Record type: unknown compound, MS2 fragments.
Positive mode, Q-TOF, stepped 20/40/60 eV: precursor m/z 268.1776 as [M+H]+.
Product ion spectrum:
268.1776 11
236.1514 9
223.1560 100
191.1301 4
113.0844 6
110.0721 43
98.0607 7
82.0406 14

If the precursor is [M+H]+, then M = 268.1776 - 1.0073 = 267.1703 Da.
Only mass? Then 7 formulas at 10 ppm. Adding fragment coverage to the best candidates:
C9H22FN5O3 -1.3 ppm, 65%
C12H21N5O2 +3.0 ppm, 100%
C10H26N3O3P -3.2 ppm, 65%
C11H25NO6 +8.0 ppm, 62%
We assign C12H21N5O2, which fits the MS/MS peaks best (+3.0 ppm; RDBE = 5).
Candidate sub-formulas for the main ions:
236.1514 C11H18N5O+, loss of methanol (CH4O)
223.1560 C11H19N4O+, loss of formamide (or NH3 + CO) (CH3NO)
191.1301 C10H15N4+, loss of C2H7NO2
110.0721 C5H8N3+, loss of C7H14N2O2
98.0607 C5H8NO+, loss of C7H14N4O
82.0406 C3H4N3+, loss of C9H18N2O2
Verdict: 1-[(2-ethyl-2H-1,2,3-triazol-4-yl)methyl]-2-(methoxymethyl)pyrrolidine-2-carboxamide, formula C12H21N5O2, SMILES c1(CN2CCCC2(COC)C(N)=O)cnn(CC)n1.
